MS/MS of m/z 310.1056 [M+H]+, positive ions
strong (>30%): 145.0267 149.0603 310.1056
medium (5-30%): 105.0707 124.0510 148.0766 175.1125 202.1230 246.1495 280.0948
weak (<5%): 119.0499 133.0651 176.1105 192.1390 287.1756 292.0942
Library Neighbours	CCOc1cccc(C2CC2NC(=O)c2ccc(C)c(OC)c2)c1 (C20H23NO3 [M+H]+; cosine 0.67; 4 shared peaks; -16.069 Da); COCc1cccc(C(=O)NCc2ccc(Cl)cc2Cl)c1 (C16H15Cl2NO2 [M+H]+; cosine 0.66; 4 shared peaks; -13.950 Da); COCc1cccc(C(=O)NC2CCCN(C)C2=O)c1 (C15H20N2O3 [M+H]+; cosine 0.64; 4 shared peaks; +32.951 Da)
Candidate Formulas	C9H14F3N7S (-0.1 ppm), C16H14F3NO2 (+2.1 ppm), C16H20ClNOS (+9.4 ppm); 49 CHNOPSFCl formulas within 10 ppm
Formula	C16H14F3NO2
Groups	amide, alcohol, benzene ring, aryl fluoride
Name	3-(hydroxymethyl)-4-methyl-N-[(2,4,6-trifluorophenyl)methyl]benzamide
Smiles	Cc1ccc(C(=O)NCc2c(F)cc(F)cc2F)cc1CO
Instrument	Bruker timsTOF Pro 2
Collision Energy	20 eV
Ccs	170.4
